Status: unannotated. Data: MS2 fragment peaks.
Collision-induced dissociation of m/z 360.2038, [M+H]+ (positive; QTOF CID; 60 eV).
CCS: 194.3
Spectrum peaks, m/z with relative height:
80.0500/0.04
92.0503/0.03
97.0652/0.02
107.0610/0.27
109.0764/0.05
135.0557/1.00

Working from [M+H]+: M = 360.2038 - 1.0073 = 359.1965 Da.
Entry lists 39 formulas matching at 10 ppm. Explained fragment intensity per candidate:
C15H26FN5O4 -1.0 ppm, 100%
C18H25N5O3 +2.2 ppm, 100%
C16H30N3O4P -2.4 ppm, 100%
C16H22FN9 -4.7 ppm, 100%
C23H25N3O -9.0 ppm, 100%
While C18H25N5O3 and C16H22FN9 explain an equal share of the peaks, the assignment goes to C18H25N5O3 (+2.2 ppm, RDBE 9).
Taking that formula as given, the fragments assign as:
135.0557 C7H7N2O+, loss of C11H19N3O2
109.0764 C6H9N2+, loss of C12H17N3O3
107.0610 C6H7N2+, loss of C12H19N3O3
80.0500 C5H6N+, loss of C13H20N4O3
Fragments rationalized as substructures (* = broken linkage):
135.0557 *C(=O)Nc1cnccc1C
109.0764 *Nc1cnccc1C
107.0610 *Nc1cnccc1C
80.0500 *c1ccncc1*
Verdict: Cc1ccncc1NC(=O)NC(c1nc(C(C)C)no1)C1CCOCC1 (formula C18H25N5O3).
WARNING: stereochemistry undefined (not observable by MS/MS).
